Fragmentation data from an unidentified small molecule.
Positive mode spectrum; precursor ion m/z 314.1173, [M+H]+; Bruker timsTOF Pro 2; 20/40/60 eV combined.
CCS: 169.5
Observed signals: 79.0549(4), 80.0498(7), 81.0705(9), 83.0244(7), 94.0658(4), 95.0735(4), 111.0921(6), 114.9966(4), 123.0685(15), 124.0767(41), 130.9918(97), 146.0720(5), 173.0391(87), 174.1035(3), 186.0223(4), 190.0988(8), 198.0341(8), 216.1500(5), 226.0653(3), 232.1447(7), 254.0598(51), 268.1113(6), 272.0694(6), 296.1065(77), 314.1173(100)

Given [M+H]+, one obtains M = 314.1173 - 1.0073 = 313.1100 Da.
47 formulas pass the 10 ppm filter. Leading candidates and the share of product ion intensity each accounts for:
C12H17FN5O2P -1.2 ppm, 83%
C13H19N3O4S +1.3 ppm, 100%
C11H21FNO6P +3.1 ppm, 92%
C8H20ClN7O2S +4.0 ppm, 95%
In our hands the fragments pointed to C13H19N3O4S: +1.3 ppm, RDBE 6.
So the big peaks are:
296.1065 C13H18N3O3S+, loss of water (H2O)
254.0598 C10H12N3O3S+, loss of C3H8O
173.0391 C6H9N2O2S+, loss of C7H11NO2
130.9918 C3H3N2O2S+, loss of C10H17NO2
124.0767 C7H10NO+, loss of C6H10N2O3S
123.0685 C7H9NO+, loss of C6H11N2O3S
81.0705 C6H9+, loss of C7H11N3O4S
The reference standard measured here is 7-{[1-(propan-2-yl)-1H-pyrazol-4-yl]sulfonyl}-7-azabicyclo[2.2.1]heptane-2-carboxylic acid, C13H19N3O4S, CC(C)n1cc(S(=O)(=O)N2C3CCC2C(C(=O)O)C3)cn1.
